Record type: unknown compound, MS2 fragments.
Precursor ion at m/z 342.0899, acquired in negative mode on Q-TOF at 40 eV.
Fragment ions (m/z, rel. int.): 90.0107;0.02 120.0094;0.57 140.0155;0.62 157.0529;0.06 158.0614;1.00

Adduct [M-H]- -> M = 342.0899 + 1.0073 = 343.0972 Da
10 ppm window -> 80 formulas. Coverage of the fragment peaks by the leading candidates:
C18H18NO4P -0.5 ppm, 100%
C17H14FN3O4 +1.0 ppm, 100%
C19H18ClNO3 -1.0 ppm, 100%
C13H13N9OS +2.3 ppm, 100%
C20H13N3O3 +4.3 ppm, 100%
Coverage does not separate C17H14FN3O4 from C20H13N3O3; the formula is C17H14FN3O4 (+1.0 ppm, RDBE 12).
Reading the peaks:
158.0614 C10H8NO-, loss of C7H5FN2O3
140.0155 C6H3FNO2-, loss of C11H10N2O2
120.0094 C6H2NO2-, loss of C11H11FN2O2
Annotated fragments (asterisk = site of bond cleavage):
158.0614 *C(C)c1ccc2c(c1)CC(=O)N2
140.0155 *c1ccc([N+](=O)[O-])cc1F
120.0094 *c1ccc([N+](=O)[O-])cc1*
So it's CC(NC(=O)c1ccc([N+](=O)[O-])cc1F)c1ccc2c(c1)CC(=O)N2, which fits C17H14FN3O4.
